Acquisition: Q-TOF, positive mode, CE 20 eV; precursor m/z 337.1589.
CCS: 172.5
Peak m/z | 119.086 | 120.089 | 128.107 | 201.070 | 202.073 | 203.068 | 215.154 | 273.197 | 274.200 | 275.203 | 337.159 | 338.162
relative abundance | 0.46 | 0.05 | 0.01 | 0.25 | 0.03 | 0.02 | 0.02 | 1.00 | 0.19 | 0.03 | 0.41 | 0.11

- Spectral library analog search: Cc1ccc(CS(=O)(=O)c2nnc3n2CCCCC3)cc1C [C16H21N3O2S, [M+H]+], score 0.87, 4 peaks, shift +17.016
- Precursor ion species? [M+H]+
- Which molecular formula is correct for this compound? C17H24N2O3S
- What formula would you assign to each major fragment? 119.086 C9H11+
- Index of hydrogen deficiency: 7
- Inferred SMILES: COCCn1c(S(=O)(=O)Cc2cc(C)cc(C)c2)nc(C)c1C
- State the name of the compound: 2-[(3,5-dimethylphenyl)methanesulfonyl]-1-(2-methoxyethyl)-4,5-dimethyl-1H-imidazole
